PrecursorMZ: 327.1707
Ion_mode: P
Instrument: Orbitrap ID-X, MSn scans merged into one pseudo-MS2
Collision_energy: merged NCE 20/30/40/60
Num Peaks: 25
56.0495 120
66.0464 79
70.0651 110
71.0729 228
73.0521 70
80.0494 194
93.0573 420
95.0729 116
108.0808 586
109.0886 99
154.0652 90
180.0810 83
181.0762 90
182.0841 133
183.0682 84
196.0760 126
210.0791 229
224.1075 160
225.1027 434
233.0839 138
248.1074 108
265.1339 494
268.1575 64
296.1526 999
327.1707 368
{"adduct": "[M+H]+", "candidate_formulas": "C10H24FN6O3P (+0.8 ppm), C19H22N2O3 (+1.2 ppm), C16H29ClF2S (-3.8 ppm), C14H23ClN6O (+3.8 ppm); 19 CHNOPSFCl formulas within 5 ppm", "formula": "C19H22N2O3", "fragments": "296.1526 C18H20N2O2+, 265.1339 C17H17N2O+, 108.0808 C7H10N+", "class": "Indoles and derivatives", "smiles": "CCC1=NC2CC3(C(=O)N(OC)c4ccccc43)C3CC1C2CO3", "name": "Humantenmine", "main_genus": "Gelsemium"}
